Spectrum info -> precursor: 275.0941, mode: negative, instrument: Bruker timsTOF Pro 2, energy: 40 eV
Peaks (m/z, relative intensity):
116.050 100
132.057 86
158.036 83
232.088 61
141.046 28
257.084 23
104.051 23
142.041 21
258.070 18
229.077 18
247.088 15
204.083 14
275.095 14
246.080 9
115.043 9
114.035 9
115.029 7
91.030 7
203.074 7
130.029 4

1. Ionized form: [M-H]-
2. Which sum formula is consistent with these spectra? C16H12N4O
3. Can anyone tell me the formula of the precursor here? C16H11N4O-
4. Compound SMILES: O=C(Nc1ccc2c[nH]nc2c1)c1cccc2cc[nH]c12
